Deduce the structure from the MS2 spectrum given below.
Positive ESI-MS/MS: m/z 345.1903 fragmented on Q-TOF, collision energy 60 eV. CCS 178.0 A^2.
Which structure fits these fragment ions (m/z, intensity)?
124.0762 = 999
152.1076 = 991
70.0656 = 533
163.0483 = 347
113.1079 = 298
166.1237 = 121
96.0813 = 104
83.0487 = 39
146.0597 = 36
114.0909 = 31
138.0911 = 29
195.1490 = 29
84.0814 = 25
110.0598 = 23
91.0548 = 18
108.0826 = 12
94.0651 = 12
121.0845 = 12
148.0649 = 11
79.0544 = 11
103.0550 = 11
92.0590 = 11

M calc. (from [M+H]+): 345.1903 - 1.0073 = 344.1830 Da
Elemental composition C16H23F3N4O (+1.8 ppm, RDBE 6), picked from 44 formulas within 10 ppm.
Sub-formulas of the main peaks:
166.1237 C10H16NO+, loss of C6H8F3N3
163.0483 C6H6F3N2+, loss of C10H18N2O
152.1076 C9H14NO+, loss of C7H10F3N3
124.0762 C7H10NO+, loss of C9H14F3N3
114.0909 C6H12NO+, loss of C10H12F3N3
113.1079 C6H13N2+, loss of C10H11F3N2O
96.0813 C6H10N+, loss of C10H14F3N3O
83.0487 C5H7O+, loss of C11H17F3N4
70.0656 C4H8N+, loss of C12H16F3N3O
The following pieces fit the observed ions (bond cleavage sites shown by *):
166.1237 *CCC(CC*)NC(=O)C1CCC1
163.0483 *Cc1nccn1CC(F)(F)F
114.0909 *C(*)NC(=O)C1CCC1
113.1079 *CN1CCC(N*)CC1
The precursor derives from N-(1-{[1-(2,2,2-trifluoroethyl)-1H-imidazol-2-yl]methyl}piperidin-4-yl)cyclobutanecarboxamide (C16H23F3N4O), SMILES O=C(NC1CCN(Cc2nccn2CC(F)(F)F)CC1)C1CCC1.
